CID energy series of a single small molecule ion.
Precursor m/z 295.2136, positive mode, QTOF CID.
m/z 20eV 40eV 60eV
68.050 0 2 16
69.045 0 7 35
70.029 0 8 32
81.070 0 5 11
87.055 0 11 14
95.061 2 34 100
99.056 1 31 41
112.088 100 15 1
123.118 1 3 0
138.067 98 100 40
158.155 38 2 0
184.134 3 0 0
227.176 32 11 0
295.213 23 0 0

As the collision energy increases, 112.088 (C5H10N3+) gives way to 95.061 (C5H7N2+) as the dominant ion.
adduct: [M+H]+
fragments: 227.176 C12H23N2O2+, 158.155 C9H20NO+, 138.067 C6H8N3O+, 112.088 C5H10N3+, 99.056 C4H7N2O+, 95.061 C5H7N2+, 87.055 C3H7N2O+, 81.070 C6H9+
formula: C15H26N4O2
smiles: CC(C)(C)C1OCCC1CNC(=O)NCCn1cccn1
name: 3-{[(2S,3R)-2-tert-butyloxolan-3-yl]methyl}-1-[2-(1H-pyrazol-1-yl)ethyl]urea
